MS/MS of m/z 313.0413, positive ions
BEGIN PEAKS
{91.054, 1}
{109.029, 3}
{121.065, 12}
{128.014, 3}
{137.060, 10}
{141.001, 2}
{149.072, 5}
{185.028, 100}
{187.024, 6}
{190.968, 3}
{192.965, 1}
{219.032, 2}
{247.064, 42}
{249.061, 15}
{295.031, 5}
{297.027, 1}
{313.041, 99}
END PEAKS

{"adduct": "[M+H]+", "candidate_formulas": "C13H13ClN2O3S (+1.5 ppm), C9H3F3N8O2 (+2.9 ppm), C7H14F2O9S (+4.4 ppm), C10H8F4N2O5 (-9.3 ppm); 91 CHNOPSFCl formulas within 10 ppm", "formula": "C13H13ClN2O3S", "neutral_losses": "H2O (water) to 295.031", "smiles": "CCOc1ccc(S(=O)(=O)Nc2ccc(Cl)cn2)cc1", "instrument": "Bruker timsTOF Pro 2", "collision_energy": "20 eV", "ccs": "171.0"}
